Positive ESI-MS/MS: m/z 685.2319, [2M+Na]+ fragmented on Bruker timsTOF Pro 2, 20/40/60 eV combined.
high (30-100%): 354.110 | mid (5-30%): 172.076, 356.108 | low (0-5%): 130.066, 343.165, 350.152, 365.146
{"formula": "C13H21N3O5S", "precursor_ion": "C26H42N6NaO10S2+", "name": "methyl 2-[N-propyl-1-(oxolan-3-yl)-1H-pyrazole-4-sulfonamido]acetate", "smiles": "CCCN(CC(=O)OC)S(=O)(=O)c1cnn(C2CCOC2)c1"}
